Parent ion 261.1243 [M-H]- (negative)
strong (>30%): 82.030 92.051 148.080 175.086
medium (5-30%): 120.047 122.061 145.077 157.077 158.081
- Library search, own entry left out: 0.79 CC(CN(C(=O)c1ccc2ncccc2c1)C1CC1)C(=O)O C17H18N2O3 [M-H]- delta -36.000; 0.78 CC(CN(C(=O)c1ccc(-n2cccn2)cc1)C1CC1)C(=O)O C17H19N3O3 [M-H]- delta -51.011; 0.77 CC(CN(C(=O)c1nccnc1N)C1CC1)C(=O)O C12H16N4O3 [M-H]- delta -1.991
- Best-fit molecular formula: C14H18N2O3
- Determine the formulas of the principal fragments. 122.061 C7H8NO-; 120.047 C7H6NO-; 92.051 C6H6N-; 82.030 C4H4NO-
- Groups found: carboxylic acid, amide, pyridine
- Known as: 3-[N-cyclopropyl-1-(6-methylpyridin-2-yl)formamido]-2-methylpropanoic acid
- Structure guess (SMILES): Cc1cccc(C(=O)N(CC(C)C(=O)O)C2CC2)n1
- MS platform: Bruker timsTOF Pro 2
- Collision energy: 40 eV
- Collision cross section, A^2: 165.6
